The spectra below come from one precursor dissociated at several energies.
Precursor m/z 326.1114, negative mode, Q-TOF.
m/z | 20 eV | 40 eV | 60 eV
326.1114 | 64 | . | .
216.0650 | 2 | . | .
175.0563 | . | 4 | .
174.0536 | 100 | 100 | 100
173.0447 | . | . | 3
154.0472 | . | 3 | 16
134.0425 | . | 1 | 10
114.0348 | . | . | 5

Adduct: [M-H]-
Fragments: 174.0536 C8H7F3N-; 154.0472 C8H6F2N-
Formula: C15H16F3N3O2
Smiles: Cc1noc(CCCC(=O)Nc2ccc(C)c(C(F)(F)F)c2)n1
